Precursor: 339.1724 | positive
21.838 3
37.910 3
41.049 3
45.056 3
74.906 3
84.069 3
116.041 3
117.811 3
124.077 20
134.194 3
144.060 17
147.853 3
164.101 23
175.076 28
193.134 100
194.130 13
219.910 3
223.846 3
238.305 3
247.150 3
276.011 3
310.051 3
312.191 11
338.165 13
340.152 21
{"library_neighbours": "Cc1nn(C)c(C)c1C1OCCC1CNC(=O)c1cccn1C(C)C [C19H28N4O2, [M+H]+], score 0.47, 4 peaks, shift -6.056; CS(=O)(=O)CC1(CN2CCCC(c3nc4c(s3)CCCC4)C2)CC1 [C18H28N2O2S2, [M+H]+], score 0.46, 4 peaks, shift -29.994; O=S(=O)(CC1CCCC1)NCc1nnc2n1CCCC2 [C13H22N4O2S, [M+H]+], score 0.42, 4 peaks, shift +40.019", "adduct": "[M+H]+", "neutral_mass": "338.1642", "formula": "C17H23FN2O4", "fragments": "338.165 C17H23FN2O4+; 84.069 C4H8N2+; 45.056 C2H7N+", "smiles": "COCC1(C(N)=O)CCCN1C(=O)C(C)(C)Oc1ccc(F)cc1", "instrument": "Bruker timsTOF Pro 2", "collision_energy": "20 eV"}
